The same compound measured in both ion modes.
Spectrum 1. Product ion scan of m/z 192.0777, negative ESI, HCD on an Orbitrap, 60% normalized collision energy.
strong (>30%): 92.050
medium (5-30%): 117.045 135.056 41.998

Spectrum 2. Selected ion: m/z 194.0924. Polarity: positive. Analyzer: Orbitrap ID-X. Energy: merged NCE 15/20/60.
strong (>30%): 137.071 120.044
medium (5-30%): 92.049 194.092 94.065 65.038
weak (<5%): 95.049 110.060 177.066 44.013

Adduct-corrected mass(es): 193.0850 from 192.0777 as [M-H]-, 193.0851 from 194.0924 as [M+H]+.
{"formula": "C9H11N3O2", "fragments": "from the [M-H]- precursor, 135.056 C7H7N2O-; 117.045 C7H5N2-; 92.050 C6H6N-; 41.998 CNO-", "smiles": "NCC(=O)Nc1ccc(C(N)=O)cc1", "name": "4-(2-aminoacetamido)benzamide"}
